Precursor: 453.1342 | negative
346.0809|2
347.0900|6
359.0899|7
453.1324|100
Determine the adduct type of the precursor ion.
[M-H]-
Elemental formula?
C28H22O6
Natural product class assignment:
Shikimates and Phenylpropanoids > Stilbenoids
SMILES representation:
Oc1ccc(C=Cc2cc(O)cc3c2C(c2cc(O)cc(O)c2)C(c2ccc(O)cc2)O3)cc1
Library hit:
Epsilon-viniferin
From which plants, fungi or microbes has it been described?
Vitis vinifera, Gnetum parvifolium, Vitis heyneana and 40 more
MS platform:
Orbitrap ID-X
Collision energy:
NCE 20
